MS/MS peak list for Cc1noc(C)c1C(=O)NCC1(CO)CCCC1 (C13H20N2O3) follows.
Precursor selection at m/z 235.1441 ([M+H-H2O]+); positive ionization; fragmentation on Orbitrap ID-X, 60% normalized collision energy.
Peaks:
43.0177	0.647
55.0540	0.267
67.0539	0.559
82.0284	1.000
93.0695	0.106
95.0852	0.438
124.0386	0.163
